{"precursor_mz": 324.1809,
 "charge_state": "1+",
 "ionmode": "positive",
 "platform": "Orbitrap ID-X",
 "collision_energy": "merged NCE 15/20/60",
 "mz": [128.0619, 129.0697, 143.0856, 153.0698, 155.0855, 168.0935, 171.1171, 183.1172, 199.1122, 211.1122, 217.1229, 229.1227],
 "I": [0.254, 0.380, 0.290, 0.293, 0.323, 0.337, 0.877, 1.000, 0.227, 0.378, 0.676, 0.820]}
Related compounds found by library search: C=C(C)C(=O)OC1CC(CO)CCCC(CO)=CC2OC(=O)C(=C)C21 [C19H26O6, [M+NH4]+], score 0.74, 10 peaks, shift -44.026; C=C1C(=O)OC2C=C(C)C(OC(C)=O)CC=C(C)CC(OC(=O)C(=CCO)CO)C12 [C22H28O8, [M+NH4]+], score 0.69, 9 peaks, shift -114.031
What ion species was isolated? [M+NH4]+
Neutral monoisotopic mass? 306.1467
Empirical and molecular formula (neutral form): C17H22O5
Top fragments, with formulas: 229.1227 C15H17O2+; 217.1229 C14H17O2+; 211.1122 C15H15O+; 183.1172 C14H15+; 171.1171 C13H15+
Likely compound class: Lipids and lipid-like molecules > Prenol lipids > Terpene lactones
Natural-product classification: Terpenoids; Sesquiterpenoids; Germacrane sesquiterpenoids
Resolved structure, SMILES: C=C1C(=O)OC2C=C(COC(C)=O)CCC=C(CO)CCC12
Name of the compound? Perymeniolide
Has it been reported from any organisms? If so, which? Perymenium mendezii, Dicoma tomentosa, Dicoma schinzii and 1 more
